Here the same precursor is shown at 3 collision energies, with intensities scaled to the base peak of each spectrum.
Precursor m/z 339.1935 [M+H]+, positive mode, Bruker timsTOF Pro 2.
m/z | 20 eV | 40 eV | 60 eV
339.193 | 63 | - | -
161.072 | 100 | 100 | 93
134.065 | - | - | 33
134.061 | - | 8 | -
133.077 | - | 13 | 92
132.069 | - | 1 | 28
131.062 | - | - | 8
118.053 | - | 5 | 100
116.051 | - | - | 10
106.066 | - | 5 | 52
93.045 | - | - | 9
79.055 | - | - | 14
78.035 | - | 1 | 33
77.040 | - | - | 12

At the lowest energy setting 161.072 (C9H9N2O+) is the base peak; at the highest, 118.053 (C7H6N2+) is.
Q: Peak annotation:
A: 161.072 C9H9N2O+, 133.077 C8H9N2+, 132.069 C8H8N2+, 118.053 C7H6N2+, 78.035 C5H4N+
Q: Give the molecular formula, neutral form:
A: C18H22N6O
Q: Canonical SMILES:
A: O=C(c1ccc(NC2CC2)nc1)N1CCCN(c2cccnn2)CC1
